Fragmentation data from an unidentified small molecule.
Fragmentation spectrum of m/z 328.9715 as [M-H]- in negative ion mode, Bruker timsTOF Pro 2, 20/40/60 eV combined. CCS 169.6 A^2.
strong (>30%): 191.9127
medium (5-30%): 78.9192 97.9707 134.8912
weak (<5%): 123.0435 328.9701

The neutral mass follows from [M-H]- as 328.9715 + 1.0073 = 329.9788 Da.
Elemental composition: C10H11BrN4O2S, +0.5 ppm, RDBE 7.
Identify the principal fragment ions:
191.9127 C4H3BrNOS-, loss of C6H7N3O
78.9192 Br-, loss of C10H10N4O2S; bromide
Candidate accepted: COc1nsc(CNc2nnc(C3CC3)o2)c1Br, C10H11BrN4O2S.
